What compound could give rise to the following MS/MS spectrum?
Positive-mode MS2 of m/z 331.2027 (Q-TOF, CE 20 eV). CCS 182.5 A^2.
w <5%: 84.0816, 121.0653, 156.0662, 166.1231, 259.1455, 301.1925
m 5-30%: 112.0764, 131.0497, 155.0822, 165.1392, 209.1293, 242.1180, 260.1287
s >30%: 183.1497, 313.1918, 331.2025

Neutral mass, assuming [M+H]+: 331.2027 - 1.0073 = 330.1954 Da.
Against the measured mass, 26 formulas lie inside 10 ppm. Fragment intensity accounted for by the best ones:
C19H26N2O3 +3.3 ppm, 100%
C13H27N6O2P +6.4 ppm, 90%
C12H23FN8O2 +7.9 ppm, 89%
Of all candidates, C19H26N2O3 explains the product ions best (+3.3 ppm, RDBE 8).
Here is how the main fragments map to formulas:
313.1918 C19H25N2O2+, loss of water (H2O)
260.1287 C15H18NO3+, loss of C4H9N
242.1180 C15H16NO2+, loss of C4H11NO
209.1293 C11H17N2O2+, loss of C8H10O
183.1497 C10H19N2O+, loss of C9H8O2
165.1392 C10H17N2+, loss of C9H10O3
131.0497 C9H7O+, loss of C10H20N2O2
Verdict: O=C(NCC1CC1)C1CCCN(C(=O)C(CO)c2ccccc2)C1 (formula C19H26N2O3).
